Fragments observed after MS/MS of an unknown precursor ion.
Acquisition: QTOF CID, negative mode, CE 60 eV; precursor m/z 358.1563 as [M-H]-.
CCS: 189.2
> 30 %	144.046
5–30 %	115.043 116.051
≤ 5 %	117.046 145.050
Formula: C22H21N3O2
Smiles: O=C(c1cc2ccccc2c(=O)[nH]1)N1CC2CCCCN2c2ccccc21
